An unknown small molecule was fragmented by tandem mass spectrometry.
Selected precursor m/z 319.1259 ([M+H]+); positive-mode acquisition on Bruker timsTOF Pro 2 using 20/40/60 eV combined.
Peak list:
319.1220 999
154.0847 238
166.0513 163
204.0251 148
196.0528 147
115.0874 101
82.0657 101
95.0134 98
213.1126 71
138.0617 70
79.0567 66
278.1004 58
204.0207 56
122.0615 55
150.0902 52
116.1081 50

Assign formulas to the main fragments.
166.0513 C8H8NO3+; 154.0847 C6H11F3N+; 115.0874 C5H11N2O+
Which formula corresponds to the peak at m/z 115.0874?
C5H11N2O+
What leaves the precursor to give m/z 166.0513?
C6H10F3N
Which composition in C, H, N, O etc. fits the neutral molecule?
C14H17F3N2O3
Unsaturation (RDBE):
6
Groups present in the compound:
amide; piperidine; furan; trifluoromethyl
Translate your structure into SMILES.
CC(NC(=O)c1ccoc1)C(=O)N1CCCC(C(F)(F)F)C1
